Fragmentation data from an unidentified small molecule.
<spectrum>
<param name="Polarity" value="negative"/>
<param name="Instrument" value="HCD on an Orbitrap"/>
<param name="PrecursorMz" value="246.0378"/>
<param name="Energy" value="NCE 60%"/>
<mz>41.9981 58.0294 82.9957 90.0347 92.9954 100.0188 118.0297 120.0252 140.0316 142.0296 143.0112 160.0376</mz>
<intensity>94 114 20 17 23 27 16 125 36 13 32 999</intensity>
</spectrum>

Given [M-H]-, one obtains M = 246.0378 + 1.0073 = 247.0451 Da.
Candidate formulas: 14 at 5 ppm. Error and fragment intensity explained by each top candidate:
C8H13N3O2S2 +0.6 ppm, 94%
C10H8F3NO3 -2.2 ppm, 98%
C5H14FN3O3S2 -4.0 ppm, 92%
Unlike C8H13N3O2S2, C10H8F3NO3 can explain m/z 143.0112, namely as C7H2F3-.
Fragment-based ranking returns C10H8F3NO3; error = -2.2 ppm, RDBE = 6.
Major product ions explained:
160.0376 C7H5F3N-, loss of C3H2O3
143.0112 C7H2F3-, loss of C3H5NO3
140.0316 C7H4F2N-, loss of C3H3FO3
58.0294 C2H4NO-, loss of C8H3F3O2
41.9981 CNO-, loss of C9H7F3O2; cyanate
Explained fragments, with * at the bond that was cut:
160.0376 *Nc1cc(*)cc(C(F)(F)F)c1
143.0112 *c1cc(*)cc(C(F)(F)F)c1
58.0294 *NC(C)=O
We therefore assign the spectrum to CC(=O)Nc1cc(C(=O)O)cc(C(F)(F)F)c1, a compound of formula C10H8F3NO3.
